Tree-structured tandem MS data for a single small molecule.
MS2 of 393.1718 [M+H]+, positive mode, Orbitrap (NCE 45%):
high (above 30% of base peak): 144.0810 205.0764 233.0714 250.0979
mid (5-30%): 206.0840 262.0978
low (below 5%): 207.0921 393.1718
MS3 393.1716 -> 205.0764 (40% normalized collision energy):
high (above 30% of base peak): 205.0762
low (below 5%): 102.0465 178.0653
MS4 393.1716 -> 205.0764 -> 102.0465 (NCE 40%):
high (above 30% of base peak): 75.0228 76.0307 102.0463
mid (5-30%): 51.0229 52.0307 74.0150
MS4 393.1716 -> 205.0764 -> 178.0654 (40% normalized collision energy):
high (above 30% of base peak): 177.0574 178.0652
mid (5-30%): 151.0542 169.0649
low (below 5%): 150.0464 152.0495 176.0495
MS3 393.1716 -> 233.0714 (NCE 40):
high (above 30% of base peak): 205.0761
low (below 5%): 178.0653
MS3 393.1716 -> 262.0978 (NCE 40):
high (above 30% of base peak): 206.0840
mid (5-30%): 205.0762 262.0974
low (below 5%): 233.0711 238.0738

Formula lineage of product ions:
C25H21N4O+ -(C11H12N2O)-> C14H9N2+ -(CHN)-> C13H8N+
C25H21N4O+ -(C10H12N2)-> C15H9N2O+
C25H21N4O+ -(C9H9N)-> C16H12N3O+
1. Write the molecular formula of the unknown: C25H20N4O
2. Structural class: Quinolines and derivatives / Quinoline carboxamides
3. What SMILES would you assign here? O=C(NCCc1c[nH]c2ccccc12)c1cc(-c2ccccn2)nc2ccccc12
